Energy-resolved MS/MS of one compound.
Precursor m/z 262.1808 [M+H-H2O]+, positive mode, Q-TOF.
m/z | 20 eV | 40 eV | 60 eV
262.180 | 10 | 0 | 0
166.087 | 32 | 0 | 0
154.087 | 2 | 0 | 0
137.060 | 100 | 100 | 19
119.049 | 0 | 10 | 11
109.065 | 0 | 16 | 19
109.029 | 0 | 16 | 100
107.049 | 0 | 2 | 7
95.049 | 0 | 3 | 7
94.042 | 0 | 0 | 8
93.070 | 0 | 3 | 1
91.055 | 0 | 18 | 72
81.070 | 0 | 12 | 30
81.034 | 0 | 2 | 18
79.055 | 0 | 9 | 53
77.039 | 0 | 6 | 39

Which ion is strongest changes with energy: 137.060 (C8H9O2+) at the low end, 109.029 (C6H5O2+) at the high end.
fragments	166.087 C9H12NO2+; 137.060 C8H9O2+; 119.049 C8H7O+; 109.065 C7H9O+; 109.029 C6H5O2+; 91.055 C7H7+; 81.070 C6H9+; 81.034 C5H5O+
formula	C16H25NO3
smiles	c1(C(C)C)ccoc1C(=O)NCC1(O)CCCC1(C)C
